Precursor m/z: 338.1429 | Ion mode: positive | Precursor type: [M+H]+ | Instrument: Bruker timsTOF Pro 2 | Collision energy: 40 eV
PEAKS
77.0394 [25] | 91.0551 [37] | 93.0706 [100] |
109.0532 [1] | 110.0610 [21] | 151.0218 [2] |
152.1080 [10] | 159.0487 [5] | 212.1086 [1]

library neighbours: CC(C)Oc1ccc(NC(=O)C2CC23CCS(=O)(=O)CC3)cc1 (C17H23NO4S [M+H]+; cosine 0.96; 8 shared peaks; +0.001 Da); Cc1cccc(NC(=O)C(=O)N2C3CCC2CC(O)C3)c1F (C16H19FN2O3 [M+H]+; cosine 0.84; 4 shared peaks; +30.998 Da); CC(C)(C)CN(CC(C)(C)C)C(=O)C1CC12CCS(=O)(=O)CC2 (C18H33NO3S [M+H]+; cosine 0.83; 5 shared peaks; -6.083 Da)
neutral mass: 337.1348
formula: C17H23NO4S
precursor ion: C17H24NO4S+
name: 6,6-dioxo-N-(2-propoxyphenyl)-6lambda6-thiaspiro[2.5]octane-1-carboxamide
smiles: CCCOc1ccccc1NC(=O)C1CC12CCS(=O)(=O)CC2
